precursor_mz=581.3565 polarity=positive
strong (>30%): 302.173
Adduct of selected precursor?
[2M+Na]+
Assigned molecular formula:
C16H25NO3
Which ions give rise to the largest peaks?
302.173 C16H25NNaO3+
Which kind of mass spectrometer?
Bruker timsTOF Pro 2
CE:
60 eV
CCS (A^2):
238.7
